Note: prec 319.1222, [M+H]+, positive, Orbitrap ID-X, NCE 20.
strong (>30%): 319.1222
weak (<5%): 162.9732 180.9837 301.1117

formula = C15H18N4O2S
groups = amide; morpholine; thiophene; pyrimidine
smiles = N1(c2cc(C)nc(CNC(=O)c3cccs3)n2)CCOCC1
